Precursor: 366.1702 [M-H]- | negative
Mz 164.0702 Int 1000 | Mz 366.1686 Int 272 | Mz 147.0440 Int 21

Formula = C22H25NO4
Class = Carboxylic acids and derivatives
Smiles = CC1(C)CCc2cc(CC(=O)NC(Cc3ccccc3)C(=O)O)ccc2O1
Instrument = Orbitrap ID-X
Collision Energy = NCE 20%
